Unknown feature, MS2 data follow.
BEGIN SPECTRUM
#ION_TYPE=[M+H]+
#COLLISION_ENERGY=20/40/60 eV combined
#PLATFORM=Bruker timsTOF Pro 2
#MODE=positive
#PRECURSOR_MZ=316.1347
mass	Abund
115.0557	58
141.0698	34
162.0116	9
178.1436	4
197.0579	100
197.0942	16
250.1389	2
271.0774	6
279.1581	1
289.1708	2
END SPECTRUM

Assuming [M+H]+, what neutral mass results? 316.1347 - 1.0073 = 315.1274 Da.
The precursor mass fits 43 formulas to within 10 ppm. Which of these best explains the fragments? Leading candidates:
C11H18FN7OS -1.1 ppm, 97%
C18H18FNO3 +1.1 ppm, 97%
C12H19FN5O2P +4.4 ppm, 98%
C11H15F2N7O2 +6.0 ppm, 97%
Fragments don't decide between C18H18FNO3 and C12H19FN5O2P here. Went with C18H18FNO3 (+1.1 ppm, RDBE 10).
MS2 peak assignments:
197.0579 C13H9O2+, loss of C5H10FNO
162.0116 C9H3FO2+, loss of C9H16NO
141.0698 C11H9+, loss of C7H10FNO3
115.0557 C6H8FO+, loss of C12H11NO2
Fragment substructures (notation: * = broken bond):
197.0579 *C(=O)c1ccc(Oc2ccccc2)cc1
Output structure c1cc(C(=O)N2CC(F)CC2CO)ccc1Oc1ccccc1, formula C18H18FNO3.
